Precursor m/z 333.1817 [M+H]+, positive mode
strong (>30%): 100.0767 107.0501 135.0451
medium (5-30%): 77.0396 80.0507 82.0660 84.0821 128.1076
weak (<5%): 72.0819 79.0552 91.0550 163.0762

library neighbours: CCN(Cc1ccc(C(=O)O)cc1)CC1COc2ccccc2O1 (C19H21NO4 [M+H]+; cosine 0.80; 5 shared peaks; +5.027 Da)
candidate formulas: C11H24N8O2S (+0.4 ppm), C18H24N2O4 (+2.5 ppm), C8H23ClF2N10 (-5.9 ppm), C18H25ClN4 (-7.1 ppm), C17H27F2O2P (+8.3 ppm); 36 CHNOPSFCl formulas within 10 ppm
formula: C18H24N2O4
precursor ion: C18H25N2O4+
fragments: 135.0451 C8H7O2+; 107.0501 C7H7O+; 100.0767 C5H10NO+
smiles: C(C)OC(=O)c1ccc(CNC(=O)N2CCOC3(CCC3)C2)cc1
name: ethyl 4-[({5-oxa-8-azaspiro[3.5]nonane-8-carbonyl}amino)methyl]benzoate
instrument: Bruker timsTOF Pro 2
collision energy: 60 eV
ccs: 187.1
